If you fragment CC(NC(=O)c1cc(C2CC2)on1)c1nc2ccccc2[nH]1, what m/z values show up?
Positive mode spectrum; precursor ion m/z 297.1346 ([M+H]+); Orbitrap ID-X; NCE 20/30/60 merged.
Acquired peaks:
{"data": [[65.0383,3],[92.0492,19,"C6H6N+"],[119.0600,3,"C7H7N2+"],[145.0757,100,"C9H9N2+"],[154.0496,2],[297.1346,32,"C16H17N4O2+"]]}
